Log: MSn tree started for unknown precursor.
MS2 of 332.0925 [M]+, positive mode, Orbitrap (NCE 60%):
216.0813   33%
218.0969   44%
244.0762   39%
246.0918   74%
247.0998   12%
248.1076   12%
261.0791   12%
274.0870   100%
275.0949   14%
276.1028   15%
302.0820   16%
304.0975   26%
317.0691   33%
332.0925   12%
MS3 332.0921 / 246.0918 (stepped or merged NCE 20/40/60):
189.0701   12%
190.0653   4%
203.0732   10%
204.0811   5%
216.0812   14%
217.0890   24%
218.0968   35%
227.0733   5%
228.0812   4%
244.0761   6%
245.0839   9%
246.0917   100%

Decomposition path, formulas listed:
C20H14NO4+, minus C3H2O3 gives C17H12NO+
Q: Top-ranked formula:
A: C20H14NO4+
Q: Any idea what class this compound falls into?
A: Benzophenanthridine alkaloids / Quaternary benzophenanthridine alkaloids
Q: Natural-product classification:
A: Alkaloids / Tyrosine alkaloids
Q: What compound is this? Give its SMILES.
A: C[n+]1cc2c3c(ccc2c2ccc4cc5c(cc4c21)OCO5)OCO3
Q: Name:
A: Sanguinarine
